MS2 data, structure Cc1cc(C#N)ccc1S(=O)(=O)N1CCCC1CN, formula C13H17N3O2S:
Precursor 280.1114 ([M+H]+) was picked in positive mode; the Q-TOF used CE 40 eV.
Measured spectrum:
MINOR (up to 5%)	82.066, 180.012
MODERATE (5 to 30%)	84.082, 89.039, 144.056
MAJOR (over 30%)	116.050
CCS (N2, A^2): 169.0
